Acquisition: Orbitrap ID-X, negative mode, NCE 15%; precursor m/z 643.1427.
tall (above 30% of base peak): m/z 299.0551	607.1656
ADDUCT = [M+Cl]-
CANDIDATE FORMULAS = C28H32O15 (-1.4 ppm), C18H34Cl2N8O11 (+1.5 ppm), C29H28N4O11 (-3.5 ppm), C27H28ClF3N6O5 (-4.7 ppm); 473 CHNOPSFCl formulas within 5 ppm
FORMULA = C28H32O15
NEUTRAL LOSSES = ClH (hydrogen chloride) to 607.1656
RDBE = 13
CLASS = Flavonoid glycosides
NP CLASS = Shikimates and Phenylpropanoids / Flavonoids
SMILES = COc1ccc(-c2cc(=O)c3c(O)cc(OC4OC(COC5OC(C)C(O)C(O)C5O)C(O)C(O)C4O)cc3o2)cc1O
NAME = diosmin
